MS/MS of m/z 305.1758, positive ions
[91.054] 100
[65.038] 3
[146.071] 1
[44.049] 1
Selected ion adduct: [M+H]+. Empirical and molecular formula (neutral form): C19H20N4. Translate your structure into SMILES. N#Cc1ccc(N2CC3CN(Cc4ccccc4)CC3C2)nc1. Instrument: Orbitrap ID-X. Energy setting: NCE 60.
